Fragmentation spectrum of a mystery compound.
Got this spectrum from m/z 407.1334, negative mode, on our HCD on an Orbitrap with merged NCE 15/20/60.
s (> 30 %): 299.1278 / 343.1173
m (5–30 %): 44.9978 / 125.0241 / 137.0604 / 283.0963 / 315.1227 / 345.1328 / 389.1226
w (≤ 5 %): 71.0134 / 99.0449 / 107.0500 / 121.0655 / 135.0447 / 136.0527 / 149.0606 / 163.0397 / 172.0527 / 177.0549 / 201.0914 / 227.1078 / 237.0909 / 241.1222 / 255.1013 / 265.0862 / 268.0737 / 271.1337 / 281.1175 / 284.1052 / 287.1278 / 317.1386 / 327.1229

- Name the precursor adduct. [M-H]-
- What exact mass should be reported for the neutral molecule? 408.1420
- Composition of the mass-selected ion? C20H23O9-
- What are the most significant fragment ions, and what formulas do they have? 389.1226 C20H21O8-, 345.1328 C19H21O6-, 343.1173 C19H19O6-, 299.1278 C18H19O4-, 125.0241 C6H5O3-
- Give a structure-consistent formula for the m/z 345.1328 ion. C19H21O6-
- Parent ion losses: H2O (water) to 389.1226
- What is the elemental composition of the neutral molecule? C20H24O9
- Degrees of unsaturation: 9
- Chemotaxonomic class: Terpene lactones
- State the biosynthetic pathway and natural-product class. Terpenoids > Triterpenoids > Quassinoids
- What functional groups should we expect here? lactone, ketone, alcohol
- Please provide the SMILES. C1OC2(O)C(O)C(=C)C3(O)C(O)C(=O)OC4CC5C(C)=CC(=O)C(O)C5(C)C2C143
- Identify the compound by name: Eurycomanone
